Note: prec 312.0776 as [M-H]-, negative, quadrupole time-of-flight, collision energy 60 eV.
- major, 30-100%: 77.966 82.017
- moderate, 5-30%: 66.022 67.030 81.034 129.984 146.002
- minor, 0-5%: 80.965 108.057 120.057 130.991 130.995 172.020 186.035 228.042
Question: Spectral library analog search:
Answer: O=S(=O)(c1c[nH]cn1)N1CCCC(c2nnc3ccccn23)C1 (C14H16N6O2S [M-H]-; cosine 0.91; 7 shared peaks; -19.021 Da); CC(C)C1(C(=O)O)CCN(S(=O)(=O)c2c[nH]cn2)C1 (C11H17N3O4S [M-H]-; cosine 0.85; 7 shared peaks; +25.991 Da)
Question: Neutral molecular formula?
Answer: C11H15N5O4S
Question: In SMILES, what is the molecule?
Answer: S(=O)(=O)(NCC1CCC(c2nc(C)no2)O1)c1c[nH]cn1
Question: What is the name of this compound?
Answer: N-{[(2R,5S)-5-(3-methyl-1,2,4-oxadiazol-5-yl)oxolan-2-yl]methyl}-1H-imidazole-4-sulfonamide
